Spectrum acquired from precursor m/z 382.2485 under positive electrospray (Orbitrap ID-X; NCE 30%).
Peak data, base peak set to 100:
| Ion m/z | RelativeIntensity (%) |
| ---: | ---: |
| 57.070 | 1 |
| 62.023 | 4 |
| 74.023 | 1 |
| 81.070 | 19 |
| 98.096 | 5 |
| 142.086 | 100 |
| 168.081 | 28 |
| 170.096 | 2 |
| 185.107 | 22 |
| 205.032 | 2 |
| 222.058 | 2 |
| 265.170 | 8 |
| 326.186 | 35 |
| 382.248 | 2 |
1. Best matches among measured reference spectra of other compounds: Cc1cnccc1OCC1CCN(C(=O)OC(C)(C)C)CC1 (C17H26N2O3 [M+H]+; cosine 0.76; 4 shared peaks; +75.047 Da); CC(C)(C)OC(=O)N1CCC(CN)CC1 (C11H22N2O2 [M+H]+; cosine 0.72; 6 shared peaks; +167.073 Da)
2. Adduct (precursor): [M+H]+
3. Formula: C23H31N3O2
4. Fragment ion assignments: 326.186 C19H24N3O2+, 168.081 C12H10N+, 142.086 C7H12NO2+
5. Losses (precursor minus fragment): C4H8 (butene) to 326.186
6. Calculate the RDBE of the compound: 10
7. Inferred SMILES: CC(C)(C)OC(=O)NC1CCC(NCc2cccc(-c3ccncc3)c2)CC1
